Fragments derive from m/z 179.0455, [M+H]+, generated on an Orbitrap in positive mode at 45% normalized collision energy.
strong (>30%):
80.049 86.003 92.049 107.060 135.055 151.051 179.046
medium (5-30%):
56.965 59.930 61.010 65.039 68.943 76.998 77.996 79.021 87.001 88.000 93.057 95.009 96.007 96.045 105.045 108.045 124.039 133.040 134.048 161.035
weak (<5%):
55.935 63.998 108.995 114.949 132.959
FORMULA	C8H6N2O3
SMILES	O=C(O)c1ccc2[nH]c(=O)[nH]c2c1
